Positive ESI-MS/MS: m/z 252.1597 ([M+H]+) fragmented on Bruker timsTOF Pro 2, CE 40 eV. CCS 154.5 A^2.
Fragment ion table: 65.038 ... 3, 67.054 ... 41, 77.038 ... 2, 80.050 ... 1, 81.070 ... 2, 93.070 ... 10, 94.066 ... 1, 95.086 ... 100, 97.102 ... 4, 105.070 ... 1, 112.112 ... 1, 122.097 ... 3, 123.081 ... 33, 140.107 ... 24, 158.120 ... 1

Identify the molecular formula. C14H21NO3
Give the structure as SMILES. O=C(NC1CCCCCC1C(=O)O)C1CC=CC1
